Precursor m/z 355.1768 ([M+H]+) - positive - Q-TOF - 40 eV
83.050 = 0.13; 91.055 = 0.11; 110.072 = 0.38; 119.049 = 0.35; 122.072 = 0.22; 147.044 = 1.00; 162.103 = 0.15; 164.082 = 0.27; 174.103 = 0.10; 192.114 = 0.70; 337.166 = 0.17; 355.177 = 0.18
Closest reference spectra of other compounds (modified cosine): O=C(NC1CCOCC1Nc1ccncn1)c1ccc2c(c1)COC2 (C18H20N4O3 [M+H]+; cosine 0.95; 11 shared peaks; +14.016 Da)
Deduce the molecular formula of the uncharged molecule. C19H22N4O3
Substructures: amide, benzene ring, pyrimidine
Identify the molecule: N-[(3S,4S)-3-[(2-methylpyrimidin-4-yl)amino]oxan-4-yl]-1,3-dihydro-2-benzofuran-5-carboxamide
Please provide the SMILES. Cc1nccc(NC2COCCC2NC(=O)c2ccc3c(c2)COC3)n1
